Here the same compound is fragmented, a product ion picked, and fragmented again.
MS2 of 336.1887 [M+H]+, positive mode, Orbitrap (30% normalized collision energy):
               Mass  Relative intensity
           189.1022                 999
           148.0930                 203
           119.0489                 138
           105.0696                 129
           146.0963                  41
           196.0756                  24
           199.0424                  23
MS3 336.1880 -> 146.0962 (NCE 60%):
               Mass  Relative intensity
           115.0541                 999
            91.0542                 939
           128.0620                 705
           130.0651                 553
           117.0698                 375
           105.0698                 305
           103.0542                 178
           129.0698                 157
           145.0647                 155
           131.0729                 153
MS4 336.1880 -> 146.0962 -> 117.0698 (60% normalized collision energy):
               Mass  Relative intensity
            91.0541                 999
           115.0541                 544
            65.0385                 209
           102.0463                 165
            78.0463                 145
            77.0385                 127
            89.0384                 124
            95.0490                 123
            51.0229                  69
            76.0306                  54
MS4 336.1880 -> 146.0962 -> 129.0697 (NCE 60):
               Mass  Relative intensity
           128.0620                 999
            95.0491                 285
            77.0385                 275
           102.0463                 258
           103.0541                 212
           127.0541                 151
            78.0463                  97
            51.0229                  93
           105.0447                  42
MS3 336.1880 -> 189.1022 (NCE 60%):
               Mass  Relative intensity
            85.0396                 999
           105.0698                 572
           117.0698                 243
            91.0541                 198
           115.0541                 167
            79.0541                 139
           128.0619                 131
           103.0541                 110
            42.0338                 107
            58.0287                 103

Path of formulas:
C18H24F2N3O+ -(C8H12F2N2O)-> C10H12N+ -(CH3N)-> C9H9+
C18H24F2N3O+ -(C8H12F2N2O)-> C10H12N+ -(H3N)-> C10H9+
C18H24F2N3O+ -(C7H11F2N)-> C11H13N2O+
Which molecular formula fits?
C18H23F2N3O
Structure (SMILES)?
c1ccc2c(c1)CC(CNC(=O)N1CCC3(CC1)CC3(F)F)NC2
